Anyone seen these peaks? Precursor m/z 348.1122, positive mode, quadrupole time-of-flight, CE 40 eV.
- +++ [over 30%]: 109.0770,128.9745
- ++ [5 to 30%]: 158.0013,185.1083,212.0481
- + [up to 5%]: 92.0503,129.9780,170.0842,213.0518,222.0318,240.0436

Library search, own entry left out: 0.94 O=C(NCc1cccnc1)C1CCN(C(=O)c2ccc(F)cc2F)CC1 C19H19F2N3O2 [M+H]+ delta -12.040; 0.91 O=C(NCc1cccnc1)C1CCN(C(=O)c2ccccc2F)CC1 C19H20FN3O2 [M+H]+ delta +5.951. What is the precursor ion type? [M+H]+. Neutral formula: C17H18ClN3O3. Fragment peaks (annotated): 212.0481 C10H11ClNO2+, 158.0013 C6H5ClNO2+, 128.9745 C5H2ClO2+, 109.0770 C6H9N2+, 92.0503 C6H6N+. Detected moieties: amide; pyridine; piperidine; furan; aryl chloride. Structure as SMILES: Cc1ccc(NC(=O)C2CCN(C(=O)c3ccc(Cl)o3)CC2)nc1. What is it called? 1-(5-chlorofuran-2-carbonyl)-N-(5-methylpyridin-2-yl)piperidine-4-carboxamide.
